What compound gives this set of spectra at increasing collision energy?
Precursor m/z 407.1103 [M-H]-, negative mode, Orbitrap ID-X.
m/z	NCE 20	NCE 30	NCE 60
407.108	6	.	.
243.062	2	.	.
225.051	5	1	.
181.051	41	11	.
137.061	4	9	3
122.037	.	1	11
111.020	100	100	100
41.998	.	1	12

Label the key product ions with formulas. 181.051 C9H9O4-; 122.037 C7H6O2-; 111.020 C4H3N2O2-; 41.998 CNO-. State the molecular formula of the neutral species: C18H20N2O9. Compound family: Nucleosides, nucleotides, and analogues > Pyrimidine nucleosides. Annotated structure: COc1cc(O)cc(C)c1C(=O)OC1C(CO)OC(n2ccc(=O)[nH]c2=O)C1O. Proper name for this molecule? Kipukasin I.
